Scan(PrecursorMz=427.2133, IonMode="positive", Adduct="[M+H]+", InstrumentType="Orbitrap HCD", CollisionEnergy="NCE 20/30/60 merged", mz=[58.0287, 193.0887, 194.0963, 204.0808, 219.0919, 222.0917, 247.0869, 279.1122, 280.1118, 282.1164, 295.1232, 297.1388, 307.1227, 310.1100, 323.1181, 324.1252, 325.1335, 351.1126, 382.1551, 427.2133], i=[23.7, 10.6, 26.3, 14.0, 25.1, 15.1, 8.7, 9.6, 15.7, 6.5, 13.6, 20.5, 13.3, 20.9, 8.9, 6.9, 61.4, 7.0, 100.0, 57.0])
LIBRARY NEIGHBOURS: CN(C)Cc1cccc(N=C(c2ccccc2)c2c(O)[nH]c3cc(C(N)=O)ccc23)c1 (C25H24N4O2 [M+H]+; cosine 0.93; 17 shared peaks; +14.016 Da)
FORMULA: C26H26N4O2
FRAGMENTS: 382.1551 C24H20N3O2+; 325.1335 C22H17N2O+; 219.0919 C15H11N2+; 194.0963 C14H12N+; 58.0287 C2H4NO+
SMILES: CNC(=O)c1ccc2c(C(=Nc3cccc(CN(C)C)c3)c3ccccc3)c(O)[nH]c2c1
NAME: MEK inhibitor
